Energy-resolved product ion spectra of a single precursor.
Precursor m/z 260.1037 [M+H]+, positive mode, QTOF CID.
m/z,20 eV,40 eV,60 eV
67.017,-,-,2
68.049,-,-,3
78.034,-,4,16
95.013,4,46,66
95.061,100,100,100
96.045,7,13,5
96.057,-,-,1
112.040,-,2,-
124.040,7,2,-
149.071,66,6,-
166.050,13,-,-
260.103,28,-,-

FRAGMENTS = 166.050 C8H8NO3+, 149.071 C8H9N2O+, 96.045 C5H6NO+, 95.061 C5H7N2+, 95.013 C5H3O2+, 78.034 C5H4N+
FORMULA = C13H13N3O3
SMILES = O=C(CCNC(=O)c1ccoc1)Nc1ccncc1
